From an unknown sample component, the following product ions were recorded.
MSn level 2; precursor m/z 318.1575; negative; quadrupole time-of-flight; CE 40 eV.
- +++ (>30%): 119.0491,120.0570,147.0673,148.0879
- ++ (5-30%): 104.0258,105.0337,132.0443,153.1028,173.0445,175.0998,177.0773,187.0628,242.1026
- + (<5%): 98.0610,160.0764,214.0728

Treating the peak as [M-H]- leaves a neutral of 318.1575 + 1.0073 = 319.1648 Da.
Searched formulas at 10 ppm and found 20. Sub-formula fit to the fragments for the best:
C15H21N5O3 +1.1 ppm, 98%
C9H22N9O2P +4.3 ppm, 95%
C13H18FN9 -6.7 ppm, 100%
C13H20F3N5O +8.7 ppm, 92%
The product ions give C15H21N5O3 and C13H18FN9 the same support; formula: C15H21N5O3 (+1.1 ppm, RDBE 8).
Which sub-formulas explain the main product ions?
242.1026 C12H12N5O-, loss of C3H8O2
214.0728 C10H8N5O-, loss of C5H12O2
187.0628 C9H7N4O-, loss of C6H13NO2
177.0773 C8H9N4O-, loss of C7H11NO2
175.0998 C9H11N4-, loss of C6H9NO3
148.0879 C8H10N3-, loss of C7H10N2O3
147.0673 C7H7N4-, loss of C8H13NO3
98.0610 C5H8NO-, loss of C10H12N4O2
Fragment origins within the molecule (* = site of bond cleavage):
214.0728 *N(*)C(=O)c1cn(C)nc1-c1cnn(CC)c1
177.0773 *C(=O)c1cn(C)nc1-c1cnn(*)c1
175.0998 *c1cn(C)nc1-c1cnn(CC)c1
147.0673 *c1cn(C)nc1-c1cnn(*)c1
Pretty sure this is OC(=O)CN(CCC)C(=O)c1cn(C)nc1-c1cnn(CC)c1 - formula checks out as C15H21N5O3.
